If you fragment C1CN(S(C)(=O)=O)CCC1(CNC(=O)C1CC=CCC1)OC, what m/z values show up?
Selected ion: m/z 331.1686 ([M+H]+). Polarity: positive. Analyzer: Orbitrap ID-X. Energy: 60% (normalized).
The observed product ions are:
low (below 5%): 67.054, 53.038. mid (5-30%): 174.058, 96.080, 79.054, 94.065, 95.073, 84.080. high (above 30% of base peak): 81.069.
